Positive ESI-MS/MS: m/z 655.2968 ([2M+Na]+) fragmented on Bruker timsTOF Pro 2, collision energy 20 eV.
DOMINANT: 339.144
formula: C16H20N4O3
rdbe: 9
